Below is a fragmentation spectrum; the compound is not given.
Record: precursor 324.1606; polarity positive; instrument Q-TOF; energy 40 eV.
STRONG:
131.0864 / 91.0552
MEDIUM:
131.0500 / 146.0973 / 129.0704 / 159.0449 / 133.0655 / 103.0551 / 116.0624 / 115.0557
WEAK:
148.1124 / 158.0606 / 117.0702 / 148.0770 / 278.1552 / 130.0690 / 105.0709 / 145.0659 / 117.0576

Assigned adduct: [M+H]+. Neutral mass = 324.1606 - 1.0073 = 323.1533 Da.
Got 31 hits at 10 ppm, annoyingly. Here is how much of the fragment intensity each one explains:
C17H22FNO4 +0.1 ppm, 99%
C13H21N7OS +1.5 ppm, 99%
C20H21NO3 +3.7 ppm, 99%
Coverage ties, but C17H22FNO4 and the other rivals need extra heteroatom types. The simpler C20H21NO3 is right (+3.7 ppm; RDBE 11).
Fragment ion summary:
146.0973 C10H12N+, loss of C10H10O3
131.0864 C10H11+, loss of C10H11NO3
131.0500 C9H7O+, loss of C11H15NO2
129.0704 C10H9+, loss of C10H13NO3
91.0552 C7H7+, loss of C13H15NO3; benzyl/tropylium
Result: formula C20H21NO3, SMILES CCC1c2ccccc2CN1C(=O)CCc1ccccc1C(=O)O
